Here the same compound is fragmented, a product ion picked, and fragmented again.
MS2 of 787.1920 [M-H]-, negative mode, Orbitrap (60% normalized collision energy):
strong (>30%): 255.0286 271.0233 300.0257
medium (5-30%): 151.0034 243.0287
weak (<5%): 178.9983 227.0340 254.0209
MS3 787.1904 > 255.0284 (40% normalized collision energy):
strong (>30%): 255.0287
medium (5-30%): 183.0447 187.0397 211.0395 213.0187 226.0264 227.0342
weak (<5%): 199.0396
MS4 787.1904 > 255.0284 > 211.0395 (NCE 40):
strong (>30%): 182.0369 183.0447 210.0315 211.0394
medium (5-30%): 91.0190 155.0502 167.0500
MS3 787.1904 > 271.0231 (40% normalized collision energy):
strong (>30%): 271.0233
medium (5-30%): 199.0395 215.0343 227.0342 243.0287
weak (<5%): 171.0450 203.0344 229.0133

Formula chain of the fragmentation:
C33H39O22- -(C19H32O17)-> C14H7O5- -(CO2)-> C13H7O3-
C33H39O22- -(C19H32O16)-> C14H7O6-
1. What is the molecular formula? C33H40O22
2. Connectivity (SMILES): O=c1c(OC2OC(CO)C(O)C(O)C2OC2OC(CO)C(O)C(O)C2OC2OC(CO)C(O)C(O)C2O)c(-c2ccc(O)c(O)c2)oc2cc(O)cc(O)c12
3. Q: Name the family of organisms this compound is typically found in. Fabaceae
